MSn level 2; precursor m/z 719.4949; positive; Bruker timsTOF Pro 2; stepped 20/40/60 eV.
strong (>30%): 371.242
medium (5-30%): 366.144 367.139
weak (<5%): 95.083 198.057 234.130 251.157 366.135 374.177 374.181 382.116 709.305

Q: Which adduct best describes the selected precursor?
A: [2M+Na]+
Q: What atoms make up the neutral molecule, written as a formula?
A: C19H32N4O2
Q: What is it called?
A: 2-(cyclohexyloxy)-1-{4-[(1-ethyl-1H-imidazol-2-yl)methyl]-1,4-diazepan-1-yl}ethan-1-one
Q: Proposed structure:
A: CCn1ccnc1CN1CCCN(C(=O)COC2CCCCC2)CC1
